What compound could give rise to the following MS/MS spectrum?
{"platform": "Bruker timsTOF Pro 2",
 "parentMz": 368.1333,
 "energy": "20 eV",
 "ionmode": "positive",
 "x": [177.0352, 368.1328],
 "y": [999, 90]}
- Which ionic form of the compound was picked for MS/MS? [M+H]+
- What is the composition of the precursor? C18H23FNO4S+
- Assignment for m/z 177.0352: C10H6FO2+
- Anyone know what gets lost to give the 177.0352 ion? C8H17NO2S
- Assigned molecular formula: C18H22FNO4S
- Double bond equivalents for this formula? 8
- Structure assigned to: N-(1,1-dioxo-1lambda6-thiolan-3-yl)-5-fluoro-3-methyl-N-(2-methylpropyl)-1-benzofuran-2-carboxamide
- Structure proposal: Cc1c(C(=O)N(CC(C)C)C2CCS(=O)(=O)C2)oc2ccc(F)cc12
